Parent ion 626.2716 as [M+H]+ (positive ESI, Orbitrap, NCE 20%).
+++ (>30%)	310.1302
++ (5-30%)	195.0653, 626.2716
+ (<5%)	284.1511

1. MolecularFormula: C33H35N7O6
2. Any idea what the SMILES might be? C=CC(=O)Nc1cc(Nc2ncc(C(=O)Nc3cc(NC(=O)c4cc(OC)c(OC)c(OC)c4)ccc3C)c(NC)n2)ccc1C
3. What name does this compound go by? CHMFL-BMX-078
